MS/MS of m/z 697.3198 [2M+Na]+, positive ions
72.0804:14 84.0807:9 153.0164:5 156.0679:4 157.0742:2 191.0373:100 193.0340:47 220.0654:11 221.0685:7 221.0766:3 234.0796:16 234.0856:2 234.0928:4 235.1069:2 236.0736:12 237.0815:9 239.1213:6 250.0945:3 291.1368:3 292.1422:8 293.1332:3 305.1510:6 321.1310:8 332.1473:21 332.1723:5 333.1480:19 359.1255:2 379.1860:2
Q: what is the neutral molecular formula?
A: C17H19N7O
Q: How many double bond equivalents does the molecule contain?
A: 12
Q: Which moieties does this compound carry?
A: amide, benzene ring, piperidine, pyrazole
Q: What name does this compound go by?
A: 2-[(1H-pyrazol-1-yl)methyl]-1-[4-(1H-1,2,3,4-tetrazol-1-yl)benzoyl]piperidine
Q: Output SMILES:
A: O=C(c1ccc(-n2cnnn2)cc1)N1CCCCC1Cn1cccn1
Q: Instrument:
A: Bruker timsTOF Pro 2
Q: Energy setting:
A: 60 eV
Q: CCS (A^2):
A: 262.9
